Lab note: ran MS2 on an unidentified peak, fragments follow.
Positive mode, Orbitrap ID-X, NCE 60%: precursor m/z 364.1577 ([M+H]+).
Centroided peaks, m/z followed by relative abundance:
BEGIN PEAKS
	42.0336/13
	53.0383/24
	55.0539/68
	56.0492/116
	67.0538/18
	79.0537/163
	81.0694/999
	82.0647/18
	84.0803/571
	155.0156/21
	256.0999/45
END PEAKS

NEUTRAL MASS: 363.1504
FRAGMENTS: 84.0803 C5H10N+, 81.0694 C6H9+, 79.0537 C6H7+, 56.0492 C3H6N+, 55.0539 C4H7+
DIAGNOSTIC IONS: 84.0803 = tetrahydropyridinium (piperidine type)
FORMULA: C19H25NO4S
RDBE: 8
GROUPS: amide, methoxy, benzene ring, piperidine
SMILES: COc1ccc(S(=O)(=O)C2CCN(C(=O)C3CC=CCC3)CC2)cc1
